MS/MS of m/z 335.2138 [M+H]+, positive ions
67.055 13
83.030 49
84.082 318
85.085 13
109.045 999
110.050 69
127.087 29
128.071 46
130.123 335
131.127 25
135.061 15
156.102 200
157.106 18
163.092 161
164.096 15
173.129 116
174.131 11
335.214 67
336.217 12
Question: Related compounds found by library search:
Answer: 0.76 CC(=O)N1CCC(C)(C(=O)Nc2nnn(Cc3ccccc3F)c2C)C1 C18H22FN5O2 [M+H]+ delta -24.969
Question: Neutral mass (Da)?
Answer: 334.2057
Question: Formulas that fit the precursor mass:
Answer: C19H27FN2O2 (+2.6 ppm), C22H26N2O (+6.0 ppm), C14H27F5N2O (+6.5 ppm); 22 CHNOPSFCl formulas within 10 ppm
Question: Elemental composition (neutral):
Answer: C19H27FN2O2
Question: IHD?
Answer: 7
Question: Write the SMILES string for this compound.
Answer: CCOC1CCN(C(=O)NC(c2ccc(F)cc2)C2CCC2)CC1
Question: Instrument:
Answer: Bruker timsTOF Pro 2
Question: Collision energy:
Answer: stepped 20/40/60 eV
